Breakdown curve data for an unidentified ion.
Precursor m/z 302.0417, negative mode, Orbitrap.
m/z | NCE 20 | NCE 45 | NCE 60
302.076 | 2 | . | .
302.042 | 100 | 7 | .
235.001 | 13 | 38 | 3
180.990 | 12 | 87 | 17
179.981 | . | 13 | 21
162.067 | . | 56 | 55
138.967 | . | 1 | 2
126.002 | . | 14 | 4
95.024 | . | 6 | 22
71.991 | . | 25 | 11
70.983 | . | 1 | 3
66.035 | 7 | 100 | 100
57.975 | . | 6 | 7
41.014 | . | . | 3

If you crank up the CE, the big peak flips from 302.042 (C14H12N3OS2-) to 66.035 (C4H4N-).
Adduct	[M-H]-
Fragments	235.001 C10H7N2OS2-, 180.990 C7H5N2S2-, 179.981 C7H4N2S2-, 126.002 C5H4NOS-, 66.035 C4H4N-
Formula	C14H13N3OS2
Smiles	O=C(CCn1cccc1)Nc1nc(-c2cccs2)cs1
